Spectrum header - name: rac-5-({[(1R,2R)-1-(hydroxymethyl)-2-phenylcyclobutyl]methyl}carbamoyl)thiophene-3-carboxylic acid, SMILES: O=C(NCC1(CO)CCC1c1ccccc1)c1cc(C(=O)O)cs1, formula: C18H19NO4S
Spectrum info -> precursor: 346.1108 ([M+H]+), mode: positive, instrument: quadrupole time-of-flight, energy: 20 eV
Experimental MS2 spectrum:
strong (>30%): 129.0709 [C10H9+] 154.9806 [C6H3O3S+] 157.1022 [C12H13+]
medium (5-30%): 172.0069 [C6H6NO3S+] 184.0070 [C7H6NO3S+] 328.1005 [C18H18NO3S+]
weak (<5%): 91.0553 [C7H7+] 346.1111 [C18H20NO4S+]
Ion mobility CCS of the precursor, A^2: 182.8
